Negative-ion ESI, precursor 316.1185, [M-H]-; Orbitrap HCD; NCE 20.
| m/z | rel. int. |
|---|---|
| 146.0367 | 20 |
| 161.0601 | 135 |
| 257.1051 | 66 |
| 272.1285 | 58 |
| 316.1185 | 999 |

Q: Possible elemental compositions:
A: C17H19NO5 (-1.7 ppm), C10H25ClN3O4P (-4.2 ppm), C12H22F3NO3S (-4.6 ppm); 21 CHNOPSFCl formulas within 5 ppm
Q: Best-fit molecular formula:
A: C17H19NO5
Q: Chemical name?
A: 1-(6-methoxy-2H-chromene-3-carbonyl)piperidine-4-carboxylic acid
Q: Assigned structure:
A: COc1ccc2c(c1)C=C(C(=O)N1CCC(C(=O)O)CC1)CO2
